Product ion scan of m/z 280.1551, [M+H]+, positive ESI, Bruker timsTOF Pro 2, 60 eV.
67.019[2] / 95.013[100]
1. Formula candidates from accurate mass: C12H22FNO5 (-1.4 ppm), C15H21NO4 (+2.7 ppm), C16H22FNS (+7.6 ppm); 14 CHNOPSFCl formulas within 10 ppm
2. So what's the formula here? C15H21NO4
3. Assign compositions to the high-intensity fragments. 95.013 C5H3O2+
4. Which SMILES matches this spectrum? C1N(C(=O)c2ccoc2)CCC1(C(=O)OCC)C(C)C
